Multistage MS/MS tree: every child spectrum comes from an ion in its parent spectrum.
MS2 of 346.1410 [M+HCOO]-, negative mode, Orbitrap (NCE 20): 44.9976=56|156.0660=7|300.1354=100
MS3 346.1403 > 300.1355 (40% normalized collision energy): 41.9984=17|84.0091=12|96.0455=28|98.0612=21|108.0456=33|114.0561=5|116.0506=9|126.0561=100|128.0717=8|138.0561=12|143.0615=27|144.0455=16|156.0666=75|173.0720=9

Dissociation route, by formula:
C17H20N3O5- -(CH2O2)-> C16H18N3O3-
- What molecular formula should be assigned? C16H19N3O3
- Resolved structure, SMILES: O=C(NCC(O)c1ccc(-n2cccn2)cc1)C1CCOC1
